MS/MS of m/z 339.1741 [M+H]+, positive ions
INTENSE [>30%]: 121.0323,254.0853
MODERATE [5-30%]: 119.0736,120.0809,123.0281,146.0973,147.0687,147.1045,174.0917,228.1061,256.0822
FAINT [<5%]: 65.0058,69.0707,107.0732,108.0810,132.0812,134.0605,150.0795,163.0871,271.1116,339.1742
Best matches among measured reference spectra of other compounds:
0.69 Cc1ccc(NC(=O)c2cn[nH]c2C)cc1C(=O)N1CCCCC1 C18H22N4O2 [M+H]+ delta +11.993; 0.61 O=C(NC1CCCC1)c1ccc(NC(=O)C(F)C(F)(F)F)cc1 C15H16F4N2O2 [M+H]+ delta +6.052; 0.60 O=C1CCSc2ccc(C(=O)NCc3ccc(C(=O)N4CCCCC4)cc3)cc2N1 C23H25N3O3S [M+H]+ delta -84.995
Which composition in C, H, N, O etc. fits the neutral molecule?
C17H26N2O3S
Proposed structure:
Cc1cc(C(=O)NC2CCCC2)ccc1NCCCS(C)(=O)=O
Instrument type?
Bruker timsTOF Pro 2
Collision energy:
40 eV
CCS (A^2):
188.5
